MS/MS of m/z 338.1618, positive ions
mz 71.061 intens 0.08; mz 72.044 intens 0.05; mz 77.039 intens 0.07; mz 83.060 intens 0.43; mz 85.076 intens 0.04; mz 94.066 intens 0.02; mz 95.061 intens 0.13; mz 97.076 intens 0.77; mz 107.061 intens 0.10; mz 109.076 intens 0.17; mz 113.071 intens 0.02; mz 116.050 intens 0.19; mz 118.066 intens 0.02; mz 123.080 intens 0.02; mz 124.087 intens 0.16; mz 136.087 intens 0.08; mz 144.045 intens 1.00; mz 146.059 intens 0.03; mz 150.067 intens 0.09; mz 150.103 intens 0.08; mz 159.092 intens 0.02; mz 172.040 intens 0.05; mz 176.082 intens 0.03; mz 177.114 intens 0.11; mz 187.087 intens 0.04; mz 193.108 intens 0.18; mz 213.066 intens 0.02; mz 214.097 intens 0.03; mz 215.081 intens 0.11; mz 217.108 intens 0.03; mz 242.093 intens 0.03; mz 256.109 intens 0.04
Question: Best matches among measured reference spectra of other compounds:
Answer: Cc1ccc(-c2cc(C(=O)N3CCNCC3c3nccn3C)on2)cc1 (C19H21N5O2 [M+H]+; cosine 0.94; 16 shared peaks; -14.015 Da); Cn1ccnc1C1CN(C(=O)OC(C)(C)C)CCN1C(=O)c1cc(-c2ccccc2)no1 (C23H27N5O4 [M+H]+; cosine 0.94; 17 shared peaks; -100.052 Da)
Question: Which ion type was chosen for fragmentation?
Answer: [M+H]+
Question: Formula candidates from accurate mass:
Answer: C11H24F4N3O2P (+0.9 ppm), C18H19N5O2 (+1.9 ppm), C16H24N3O3P (-3.0 ppm), C9H22F3N5O5 (-8.2 ppm); 38 CHNOPSFCl formulas within 10 ppm
Question: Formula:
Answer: C18H19N5O2
Question: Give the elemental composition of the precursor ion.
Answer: C18H20N5O2+
Question: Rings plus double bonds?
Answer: 12
Question: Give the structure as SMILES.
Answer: Cn1ccnc1C1CNCCN1C(=O)c1cc(-c2ccccc2)no1
Question: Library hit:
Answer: 2-(1-methyl-1H-imidazol-2-yl)-1-(3-phenyl-1,2-oxazole-5-carbonyl)piperazine
Question: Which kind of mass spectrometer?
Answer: Bruker timsTOF Pro 2
Question: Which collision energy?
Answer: 40 eV
Question: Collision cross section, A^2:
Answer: 186.9
